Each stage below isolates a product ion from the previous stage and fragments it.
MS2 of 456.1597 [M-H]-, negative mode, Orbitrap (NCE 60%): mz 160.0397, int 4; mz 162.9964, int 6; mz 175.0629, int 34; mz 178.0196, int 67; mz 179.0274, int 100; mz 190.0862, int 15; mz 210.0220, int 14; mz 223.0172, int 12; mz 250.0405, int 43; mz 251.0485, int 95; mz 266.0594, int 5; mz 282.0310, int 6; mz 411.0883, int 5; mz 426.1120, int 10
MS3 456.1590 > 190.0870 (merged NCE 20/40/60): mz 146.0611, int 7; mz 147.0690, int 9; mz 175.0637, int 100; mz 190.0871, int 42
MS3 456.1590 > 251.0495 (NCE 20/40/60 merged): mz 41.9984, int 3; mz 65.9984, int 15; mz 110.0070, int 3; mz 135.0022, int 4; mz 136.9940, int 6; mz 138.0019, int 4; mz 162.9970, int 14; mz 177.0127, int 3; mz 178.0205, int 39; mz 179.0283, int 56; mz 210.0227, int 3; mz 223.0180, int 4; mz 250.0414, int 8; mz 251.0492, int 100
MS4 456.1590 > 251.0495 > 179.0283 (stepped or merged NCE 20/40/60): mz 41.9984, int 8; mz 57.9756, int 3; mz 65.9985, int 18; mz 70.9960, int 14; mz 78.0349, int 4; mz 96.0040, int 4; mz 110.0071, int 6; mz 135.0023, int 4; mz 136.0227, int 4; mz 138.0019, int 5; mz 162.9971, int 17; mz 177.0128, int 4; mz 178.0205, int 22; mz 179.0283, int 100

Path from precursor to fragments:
C23H26N3O5S- -(C12H14N2O3S)-> C11H12NO2-
C23H26N3O5S- -(C12H15NO2)-> C11H11N2O3S- -(C3H4O2)-> C8H7N2OS-
{"formula": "C23H27N3O5S", "smiles": "CCOC(=O)c1sc2nc(CN3CCc4cc(OC)c(OC)cc4C3C)[nH]c(=O)c2c1C"}
